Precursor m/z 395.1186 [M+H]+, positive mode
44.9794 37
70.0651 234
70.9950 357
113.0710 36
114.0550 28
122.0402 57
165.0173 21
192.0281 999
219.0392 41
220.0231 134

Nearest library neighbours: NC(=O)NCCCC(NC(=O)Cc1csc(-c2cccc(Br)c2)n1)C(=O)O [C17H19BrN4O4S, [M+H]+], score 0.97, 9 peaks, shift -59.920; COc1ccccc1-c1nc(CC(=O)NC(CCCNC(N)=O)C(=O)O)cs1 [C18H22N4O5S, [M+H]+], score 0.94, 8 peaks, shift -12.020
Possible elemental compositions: C17H19FN4O4S (+0.6 ppm), C14H24Cl2N6OS (+1.0 ppm), C12H22F4N4O2S2 (-1.8 ppm); 89 CHNOPSFCl formulas within 5 ppm
Molecular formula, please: C17H19FN4O4S
Which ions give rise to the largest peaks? 220.0231 C11H7FNOS+; 192.0281 C10H7FNS+; 70.0651 C4H8N+
Unsaturation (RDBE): 10
Enter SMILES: C(CCCNC(N)=O)(NC(=O)Cc1csc(-c2ccccc2F)n1)C(=O)O
Instrument: Orbitrap ID-X
Energy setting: NCE 60%
